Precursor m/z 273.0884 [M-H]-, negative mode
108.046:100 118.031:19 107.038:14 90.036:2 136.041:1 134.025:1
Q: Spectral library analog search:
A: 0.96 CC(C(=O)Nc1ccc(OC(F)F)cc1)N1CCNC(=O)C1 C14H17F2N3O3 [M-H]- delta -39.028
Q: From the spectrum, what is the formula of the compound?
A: C14H14N2O4
Q: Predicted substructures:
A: amide, phenol, benzene ring, furan
Q: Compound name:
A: 2-[(furan-3-yl)formamido]-N-(2-hydroxyphenyl)propanamide
Q: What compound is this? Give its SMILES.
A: CC(NC(=O)c1ccoc1)C(=O)Nc1ccccc1O
Q: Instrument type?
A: Bruker timsTOF Pro 2
Q: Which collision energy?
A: 40 eV
Q: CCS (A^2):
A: 163.2
